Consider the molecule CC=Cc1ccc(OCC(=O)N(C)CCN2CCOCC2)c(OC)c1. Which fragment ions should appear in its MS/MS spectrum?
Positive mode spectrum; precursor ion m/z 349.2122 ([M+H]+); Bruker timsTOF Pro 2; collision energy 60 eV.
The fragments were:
strong (>30%): 100.076 [C5H10NO+] 107.050 [C7H7O+]
medium (5-30%): 77.039 [C6H5+] 79.054 [C6H7+] 91.055 [C7H7+] 99.068 [C5H9NO+] 103.055 [C8H7+] 105.070 [C8H9+] 114.092 [C6H12NO+] 115.055 [C9H7+] 117.071 [C9H9+] 135.081 [C9H11O+] 216.102 [C13H14NO2+] 230.118 [C14H16NO2+]
CCS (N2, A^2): 179.0
